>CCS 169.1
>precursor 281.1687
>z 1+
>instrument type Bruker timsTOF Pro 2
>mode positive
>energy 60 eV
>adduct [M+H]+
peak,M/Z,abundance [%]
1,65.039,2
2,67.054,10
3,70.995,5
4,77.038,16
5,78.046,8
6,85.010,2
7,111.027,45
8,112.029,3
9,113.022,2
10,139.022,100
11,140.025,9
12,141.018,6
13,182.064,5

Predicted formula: C15H24N2OS. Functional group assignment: amide, tertiary amine, piperidine, thiophene. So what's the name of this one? 2,5-dimethyl-N-[2-(3-methylpiperidin-1-yl)ethyl]thiophene-3-carboxamide. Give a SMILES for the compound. Cc1cc(C(=O)NCCN2CCCC(C)C2)c(C)s1.
